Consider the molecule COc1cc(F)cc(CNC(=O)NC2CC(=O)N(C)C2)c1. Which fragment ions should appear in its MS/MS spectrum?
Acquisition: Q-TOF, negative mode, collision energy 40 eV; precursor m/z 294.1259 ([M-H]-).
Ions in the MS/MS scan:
moderate: [95.031 [C6H4F-]; 96.047; 124.057 [C7H7FN-]; 139.044 [C7H6FNO-]; 163.031; 165.018]
intense: [110.017; 125.040 [C7H6FO-]]
Collision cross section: 170.2
